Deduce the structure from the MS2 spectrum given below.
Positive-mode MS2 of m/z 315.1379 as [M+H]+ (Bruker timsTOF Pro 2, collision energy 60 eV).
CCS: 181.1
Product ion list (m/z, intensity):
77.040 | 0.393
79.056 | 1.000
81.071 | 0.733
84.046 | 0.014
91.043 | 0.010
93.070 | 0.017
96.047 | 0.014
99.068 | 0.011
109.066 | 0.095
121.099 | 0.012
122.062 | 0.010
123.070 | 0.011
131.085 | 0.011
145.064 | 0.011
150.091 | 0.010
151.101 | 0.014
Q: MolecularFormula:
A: C14H22N2O4S
Q: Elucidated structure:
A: CNC(=O)CC1CS(=O)(=O)CCN1C(=O)C#CC(C)(C)C
